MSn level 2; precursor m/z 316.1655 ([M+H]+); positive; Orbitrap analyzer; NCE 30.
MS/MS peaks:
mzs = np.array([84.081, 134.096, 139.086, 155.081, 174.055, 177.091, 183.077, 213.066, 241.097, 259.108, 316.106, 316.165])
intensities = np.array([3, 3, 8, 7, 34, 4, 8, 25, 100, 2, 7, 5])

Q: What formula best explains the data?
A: C17H21N3O3
Q: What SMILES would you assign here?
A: c1(OCC)ccc(Nc2ncccc2C(=O)NCC(C)O)cc1
